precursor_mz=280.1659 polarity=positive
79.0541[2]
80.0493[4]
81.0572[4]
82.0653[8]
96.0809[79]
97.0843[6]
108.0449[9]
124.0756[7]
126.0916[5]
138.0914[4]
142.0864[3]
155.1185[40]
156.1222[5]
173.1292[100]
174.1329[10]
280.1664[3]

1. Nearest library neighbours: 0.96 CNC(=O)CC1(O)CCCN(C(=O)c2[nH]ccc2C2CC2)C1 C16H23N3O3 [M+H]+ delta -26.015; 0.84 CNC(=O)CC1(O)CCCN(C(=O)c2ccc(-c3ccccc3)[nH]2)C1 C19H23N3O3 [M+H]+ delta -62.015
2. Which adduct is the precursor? [M+H]+
3. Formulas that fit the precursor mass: C14H21N3O3 (+1.2 ppm), C11H22FN3O4 (-2.9 ppm), C9H22ClN7O (+4.3 ppm), C12H26NO4P (-4.7 ppm), C12H20F3N3O (+9.9 ppm); 11 CHNOPSFCl formulas within 10 ppm
4. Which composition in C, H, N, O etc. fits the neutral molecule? C14H21N3O3
5. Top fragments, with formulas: 173.1292 C8H17N2O2+; 155.1185 C8H15N2O+; 108.0449 C6H6NO+; 96.0809 C6H10N+; 82.0653 C5H8N+
6. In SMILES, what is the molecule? CNC(=O)CC1(O)CCCN(C(=O)c2[nH]ccc2C)C1
7. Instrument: Bruker timsTOF Pro 2
8. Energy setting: stepped 20/40/60 eV
9. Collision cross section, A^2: 161.2
